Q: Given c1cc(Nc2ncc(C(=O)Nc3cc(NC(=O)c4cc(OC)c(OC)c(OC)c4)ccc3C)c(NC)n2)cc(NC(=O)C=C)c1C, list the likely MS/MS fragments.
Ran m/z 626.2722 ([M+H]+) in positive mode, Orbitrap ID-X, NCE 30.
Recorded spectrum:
mass=195.065, height=23 <C10H11O4+>
mass=284.151, height=3 <C15H18N5O+>
mass=310.130, height=100 <C16H16N5O2+>
